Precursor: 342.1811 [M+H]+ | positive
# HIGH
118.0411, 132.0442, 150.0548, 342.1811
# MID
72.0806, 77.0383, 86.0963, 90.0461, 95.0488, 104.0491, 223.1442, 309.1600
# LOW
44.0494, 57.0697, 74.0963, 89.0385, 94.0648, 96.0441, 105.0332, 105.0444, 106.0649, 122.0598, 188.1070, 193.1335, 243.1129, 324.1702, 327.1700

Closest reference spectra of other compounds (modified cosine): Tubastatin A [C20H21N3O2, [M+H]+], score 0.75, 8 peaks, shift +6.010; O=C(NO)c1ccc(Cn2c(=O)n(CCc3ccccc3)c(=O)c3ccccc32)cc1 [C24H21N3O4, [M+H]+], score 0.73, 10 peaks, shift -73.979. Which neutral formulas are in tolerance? C19H23N3O3 (-0.3 ppm), C10H25FN7O3P (-0.7 ppm), C11H27N5O5S (+1.6 ppm), C12H29ClN5O2P (-2.7 ppm), C14H32ClN3S2 (+3.5 ppm); 19 CHNOPSFCl formulas within 5 ppm. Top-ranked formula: C19H23N3O3. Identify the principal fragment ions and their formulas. 150.0548 C8H8NO2+; 132.0442 C8H6NO+; 104.0491 C7H6N+. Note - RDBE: 10. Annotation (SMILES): CCCCN(Cc1ccc(C(=O)NO)cc1)C(=O)Nc1ccccc1. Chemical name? Nexturastat A. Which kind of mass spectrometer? Orbitrap ID-X. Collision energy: stepped or merged NCE 15/20/60.
